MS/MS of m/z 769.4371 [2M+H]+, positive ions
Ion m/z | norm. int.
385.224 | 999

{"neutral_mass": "384.2161", "formula": "C21H28N4O3", "instrument": "Bruker timsTOF Pro 2", "collision_energy": "20 eV", "ccs": "275.9"}
